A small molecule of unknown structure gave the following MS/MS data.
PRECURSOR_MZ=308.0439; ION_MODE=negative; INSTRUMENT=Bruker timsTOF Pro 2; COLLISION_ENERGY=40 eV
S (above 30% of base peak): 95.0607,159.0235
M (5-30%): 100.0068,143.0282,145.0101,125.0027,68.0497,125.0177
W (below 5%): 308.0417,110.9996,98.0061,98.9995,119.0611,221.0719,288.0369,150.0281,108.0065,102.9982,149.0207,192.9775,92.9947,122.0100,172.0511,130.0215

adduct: [M-H]-
formula: C9H10F3N5O2S
smiles: C(F)(F)(F)c1n[nH]cc1NS(=O)(=O)c1c(C)cnn1C
name: 1,4-dimethyl-N-[3-(trifluoromethyl)-1H-pyrazol-4-yl]-1H-pyrazole-5-sulfonamide
